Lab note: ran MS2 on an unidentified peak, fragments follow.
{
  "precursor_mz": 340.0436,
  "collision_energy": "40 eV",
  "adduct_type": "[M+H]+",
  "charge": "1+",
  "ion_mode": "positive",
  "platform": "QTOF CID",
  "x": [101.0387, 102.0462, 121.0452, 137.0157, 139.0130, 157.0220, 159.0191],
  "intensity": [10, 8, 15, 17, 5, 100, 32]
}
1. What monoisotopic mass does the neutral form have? 339.0357
2. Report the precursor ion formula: C13H12ClFN5OS+
3. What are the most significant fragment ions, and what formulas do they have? 157.0220 C8H7ClF+; 137.0157 C8H6Cl+; 121.0452 C8H6F+; 101.0387 C8H5+
4. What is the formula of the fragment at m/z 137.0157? C8H6Cl+
5. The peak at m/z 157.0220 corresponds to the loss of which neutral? C5H5N5OS
6. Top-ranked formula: C13H11ClFN5OS
7. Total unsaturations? 10
8. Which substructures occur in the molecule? thioether; benzene ring; aryl fluoride; aryl chloride
9. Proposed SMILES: Fc1cccc(Cl)c1CCSc1nnc(Cn2cncn2)o1
